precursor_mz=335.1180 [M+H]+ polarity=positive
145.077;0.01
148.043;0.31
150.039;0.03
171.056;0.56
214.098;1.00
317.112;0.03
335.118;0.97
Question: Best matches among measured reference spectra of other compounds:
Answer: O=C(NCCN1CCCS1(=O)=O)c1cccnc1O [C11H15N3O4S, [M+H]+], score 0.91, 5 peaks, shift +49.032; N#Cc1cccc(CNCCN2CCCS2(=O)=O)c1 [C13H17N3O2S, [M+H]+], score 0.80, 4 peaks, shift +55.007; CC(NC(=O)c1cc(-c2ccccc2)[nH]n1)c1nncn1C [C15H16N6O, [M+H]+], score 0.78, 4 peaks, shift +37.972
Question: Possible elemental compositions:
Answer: C15H16ClFN6 (-0.5 ppm), C9H17F3N4O6 (+2.1 ppm), C15H18N4O3S (+2.3 ppm), C9H19N8O2PS (+5.4 ppm); 79 CHNOPSFCl formulas within 10 ppm
Question: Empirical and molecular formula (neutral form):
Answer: C15H18N4O3S
Question: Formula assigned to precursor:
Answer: C15H19N4O3S+
Question: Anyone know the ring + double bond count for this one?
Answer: 9
Question: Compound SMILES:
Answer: O=C(NCCN1CCCS1(=O)=O)c1ccn(-c2ccccc2)n1
Question: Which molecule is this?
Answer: N-[2-(1,1-dioxo-1lambda6,2-thiazolidin-2-yl)ethyl]-1-phenyl-1H-pyrazole-3-carboxamide
Question: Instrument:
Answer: Bruker timsTOF Pro 2
Question: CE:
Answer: 20 eV
Question: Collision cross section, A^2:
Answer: 177.1
